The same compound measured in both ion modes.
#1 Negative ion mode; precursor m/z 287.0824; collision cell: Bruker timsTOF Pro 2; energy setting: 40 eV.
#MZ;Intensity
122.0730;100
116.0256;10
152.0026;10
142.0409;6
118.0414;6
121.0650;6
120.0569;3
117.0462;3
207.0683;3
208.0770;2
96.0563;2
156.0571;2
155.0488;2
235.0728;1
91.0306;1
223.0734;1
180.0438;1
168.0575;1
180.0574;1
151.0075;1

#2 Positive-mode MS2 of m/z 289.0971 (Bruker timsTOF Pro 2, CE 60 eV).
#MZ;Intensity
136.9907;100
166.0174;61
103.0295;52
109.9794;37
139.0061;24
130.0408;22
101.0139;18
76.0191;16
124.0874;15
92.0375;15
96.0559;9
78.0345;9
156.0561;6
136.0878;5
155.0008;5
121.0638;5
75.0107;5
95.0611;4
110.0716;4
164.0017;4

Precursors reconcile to 288.0897 from 287.0824 as [M-H]-, 288.0898 from 289.0971 as [M+H]+.
{"formula": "C13H13ClN6", "fragments": "from the [M-H]- precursor, 152.0026 C6H3ClN3-, 142.0409 C8H4N3-, 122.0730 C6H8N3-, 118.0414 C6H4N3-, 116.0256 C6H2N3-", "smiles": "Cc1nc(C2CCN(c3ncc(C#N)cc3Cl)C2)n[nH]1"}
